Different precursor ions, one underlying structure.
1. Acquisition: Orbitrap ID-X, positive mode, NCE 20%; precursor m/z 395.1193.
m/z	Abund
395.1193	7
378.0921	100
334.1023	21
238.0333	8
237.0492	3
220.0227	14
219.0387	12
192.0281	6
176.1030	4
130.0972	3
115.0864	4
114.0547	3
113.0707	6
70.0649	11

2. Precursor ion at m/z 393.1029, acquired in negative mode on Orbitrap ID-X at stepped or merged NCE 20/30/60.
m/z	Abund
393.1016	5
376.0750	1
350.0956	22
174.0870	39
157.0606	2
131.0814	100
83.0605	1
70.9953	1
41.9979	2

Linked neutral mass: 394.1120 from 395.1193 as [M+H]+; 394.1102 from 393.1029 as [M-H]-
1. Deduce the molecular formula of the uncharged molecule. C17H19FN4O4S
2. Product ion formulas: from the [M+H]+ precursor, 378.0921 C17H17FN3O4S+; 334.1023 C16H17FN3O2S+; 220.0227 C11H7FNOS+; 219.0387 C11H8FN2S+; 70.0649 C4H8N+
3. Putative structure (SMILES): NC(=O)NCCCC(NC(=O)Cc1csc(-c2ccccc2F)n1)C(=O)O
